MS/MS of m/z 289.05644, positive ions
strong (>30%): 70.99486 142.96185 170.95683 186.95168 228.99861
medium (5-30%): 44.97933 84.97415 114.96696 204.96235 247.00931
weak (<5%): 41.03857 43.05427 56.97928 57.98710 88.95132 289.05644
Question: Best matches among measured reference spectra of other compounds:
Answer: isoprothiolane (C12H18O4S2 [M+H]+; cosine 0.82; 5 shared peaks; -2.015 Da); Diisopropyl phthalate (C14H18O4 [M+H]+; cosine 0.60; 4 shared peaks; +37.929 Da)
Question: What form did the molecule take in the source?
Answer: [M+H]+
Question: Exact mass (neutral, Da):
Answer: 288.0490
Question: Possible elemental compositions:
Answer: C12H16O4S2 (+0.6 ppm), C7H17ClN4O2S2 (+3.5 ppm), C9H14F2O6S (+4.3 ppm); 24 CHNOPSFCl formulas within 5 ppm
Question: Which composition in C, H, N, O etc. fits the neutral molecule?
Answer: C12H16O4S2
Question: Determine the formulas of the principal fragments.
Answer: 228.99861 C9H9O3S2+; 186.95168 C6H3O3S2+; 170.95683 C6H3O2S2+; 142.96185 C5H3OS2+; 114.96696 C4H3S2+
Question: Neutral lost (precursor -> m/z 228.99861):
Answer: C3H8O
Question: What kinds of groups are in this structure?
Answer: ester, thioether
Question: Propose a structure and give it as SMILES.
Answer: CC(C)OC(=O)C(C(=O)OC(C)C)=C1SC=CS1
Question: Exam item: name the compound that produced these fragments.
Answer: malotilate
Question: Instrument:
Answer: Orbitrap ID-X, MSn scans merged into one pseudo-MS2
Question: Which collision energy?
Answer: stepped or merged NCE 15/20/40/60
